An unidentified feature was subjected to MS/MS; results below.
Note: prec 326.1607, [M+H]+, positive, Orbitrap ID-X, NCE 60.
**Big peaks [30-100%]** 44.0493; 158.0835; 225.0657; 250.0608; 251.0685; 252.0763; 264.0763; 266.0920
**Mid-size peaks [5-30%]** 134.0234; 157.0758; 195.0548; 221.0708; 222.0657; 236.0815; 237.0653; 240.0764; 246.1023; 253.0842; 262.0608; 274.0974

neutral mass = 325.1539
precursor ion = C17H20N5O2+
fragments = 266.0920 C15H12N3O2+; 264.0763 C15H10N3O2+; 252.0763 C14H10N3O2+; 251.0685 C14H9N3O2+; 250.0608 C14H8N3O2+; 225.0657 C13H9N2O2+; 158.0835 C10H10N2+; 44.0493 C2H6N+
formula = C17H19N5O2
rdbe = 11
class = Organoheterocyclic compounds > Isoquinolines and derivatives > Isoquinoline quinones
groups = ketone; primary amine; aniline nitrogen; benzene ring; pyridine
name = Pixantrone
smiles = NCCNc1ccc(NCCN)c2c1C(=O)c1ccncc1C2=O
